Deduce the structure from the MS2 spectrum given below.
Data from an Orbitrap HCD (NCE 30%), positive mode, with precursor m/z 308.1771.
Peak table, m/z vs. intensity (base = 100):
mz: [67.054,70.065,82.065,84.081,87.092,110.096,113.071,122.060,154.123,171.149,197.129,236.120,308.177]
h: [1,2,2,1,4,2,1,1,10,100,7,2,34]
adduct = [M+H]+
neutral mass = 307.1696
fragments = 197.129 C10H17N2O2+; 171.149 C9H19N2O+; 154.123 C9H16NO+
formula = C16H22FN3O2
groups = tertiary amine, urea, benzene ring, pyrrolidine, aryl fluoride
smiles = O=C(Nc1ccccc1F)NC1CCN(C2CCOCC2)C1
